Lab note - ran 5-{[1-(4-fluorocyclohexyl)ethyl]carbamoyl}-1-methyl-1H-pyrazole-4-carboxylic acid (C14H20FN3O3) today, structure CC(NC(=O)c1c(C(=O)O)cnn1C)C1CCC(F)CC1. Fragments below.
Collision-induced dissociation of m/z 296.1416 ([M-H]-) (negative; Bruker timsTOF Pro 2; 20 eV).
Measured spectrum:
intense: m/z 232.146	252.152	296.142
moderate: m/z 81.046
faint: m/z 125.036
CCS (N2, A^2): 171.8
